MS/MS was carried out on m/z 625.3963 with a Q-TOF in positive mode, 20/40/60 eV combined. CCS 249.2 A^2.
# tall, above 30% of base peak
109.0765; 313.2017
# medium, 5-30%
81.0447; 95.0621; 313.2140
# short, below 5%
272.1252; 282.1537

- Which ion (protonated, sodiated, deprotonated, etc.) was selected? [2M+H]+
- Which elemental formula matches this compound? C18H24N4O
- Formula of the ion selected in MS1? C36H49N8O2+
- Write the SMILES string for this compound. CCn1nccc1CNCC1CC(=O)N(C)C1c1ccccc1
- Compound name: 4-({[(1-ethyl-1H-pyrazol-5-yl)methyl]amino}methyl)-1-methyl-5-phenylpyrrolidin-2-one
